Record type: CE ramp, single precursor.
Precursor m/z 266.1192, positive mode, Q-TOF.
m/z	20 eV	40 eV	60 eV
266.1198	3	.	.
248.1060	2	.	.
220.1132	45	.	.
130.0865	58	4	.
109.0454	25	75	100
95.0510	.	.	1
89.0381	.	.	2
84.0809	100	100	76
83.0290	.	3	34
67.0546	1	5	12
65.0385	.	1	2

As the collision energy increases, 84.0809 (C5H10N+) gives way to 109.0454 (C7H6F+) as the dominant ion.
ADDUCT: [M+H]+
FRAGMENTS: 220.1132 C13H15FNO+, 130.0865 C6H12NO2+, 109.0454 C7H6F+, 84.0809 C5H10N+, 67.0546 C5H7+
FORMULA: C14H16FNO3
SMILES: O=C(Cc1cccc(F)c1)NC1(C(=O)O)CCCC1
NAME: 1-[2-(3-fluorophenyl)acetamido]cyclopentane-1-carboxylic acid
